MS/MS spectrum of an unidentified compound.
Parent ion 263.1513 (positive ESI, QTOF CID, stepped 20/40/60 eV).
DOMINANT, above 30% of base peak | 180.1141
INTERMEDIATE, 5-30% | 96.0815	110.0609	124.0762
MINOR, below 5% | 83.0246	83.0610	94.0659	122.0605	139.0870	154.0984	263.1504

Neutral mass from [M+H]+: 263.1513 - 1.0073 = 262.1440 Da.
Candidates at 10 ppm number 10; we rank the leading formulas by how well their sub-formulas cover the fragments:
C13H18N4O2 +4.0 ppm, 100%
C10H19FN4O3 -0.4 ppm, 99%
C11H23N2O3P -2.3 ppm, 99%
Equal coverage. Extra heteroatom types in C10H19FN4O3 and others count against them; C13H18N4O2 stands (+4.0 ppm, RDBE 7).
My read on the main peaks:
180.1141 C9H14N3O+, loss of C4H5NO
124.0762 C7H10NO+, loss of C6H9N3O
110.0609 C6H8NO+, loss of C7H11N3O
96.0815 C6H10N+, loss of C7H9N3O2
94.0659 C6H8N+, loss of C7H11N3O2
ID: Cc1noc(C2CCN(C(C)c3ncc(C)o3)C2)n1  FORMULA: C13H18N4O2
